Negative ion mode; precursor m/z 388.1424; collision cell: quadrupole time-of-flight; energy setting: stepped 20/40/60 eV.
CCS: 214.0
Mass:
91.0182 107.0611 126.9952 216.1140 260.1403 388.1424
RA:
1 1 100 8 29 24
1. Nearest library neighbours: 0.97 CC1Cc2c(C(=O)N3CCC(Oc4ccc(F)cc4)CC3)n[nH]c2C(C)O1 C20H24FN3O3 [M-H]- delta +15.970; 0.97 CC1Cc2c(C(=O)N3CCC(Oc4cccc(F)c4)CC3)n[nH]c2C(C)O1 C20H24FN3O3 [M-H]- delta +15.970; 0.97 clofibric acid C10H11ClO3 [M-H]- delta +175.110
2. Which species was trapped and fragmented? [M-H]-
3. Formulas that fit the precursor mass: C13H21ClFN9O2 (+1.5 ppm), C12H21FN9O3P (+2.0 ppm), C20H24ClN3O3 (-2.4 ppm), C11H25F2N7O2S2 (+4.5 ppm); 104 CHNOPSFCl formulas within 10 ppm
4. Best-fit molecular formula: C20H24ClN3O3
5. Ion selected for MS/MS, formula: C20H23ClN3O3-
6. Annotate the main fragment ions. 260.1403 C14H18N3O2-; 216.1140 C12H14N3O-; 126.9952 C6H4ClO-
7. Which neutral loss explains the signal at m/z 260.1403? C6H5ClO
8. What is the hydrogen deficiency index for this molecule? 10
9. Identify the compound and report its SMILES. CC1Cc2c(C(=O)N3CCC(Oc4ccccc4Cl)CC3)n[nH]c2C(C)O1
